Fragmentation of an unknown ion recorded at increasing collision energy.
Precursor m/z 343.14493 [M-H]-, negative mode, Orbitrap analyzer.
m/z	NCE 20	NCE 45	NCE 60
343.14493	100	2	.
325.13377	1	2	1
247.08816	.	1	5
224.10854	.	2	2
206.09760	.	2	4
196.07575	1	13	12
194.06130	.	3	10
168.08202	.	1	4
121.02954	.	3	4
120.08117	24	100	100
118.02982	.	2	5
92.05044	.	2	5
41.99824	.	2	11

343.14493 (C22H19N2O2-) dominates at low energy and 120.08117 (C8H10N-) at high energy.
Write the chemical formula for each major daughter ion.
196.07575 C13H10NO-, 194.06130 C13H8NO-, 120.08117 C8H10N-, 41.99824 CNO-
Identify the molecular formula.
C22H20N2O2
Inferred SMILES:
Cc1cccc(C)c1NC(=O)c1ccccc1NC(=O)c1ccccc1
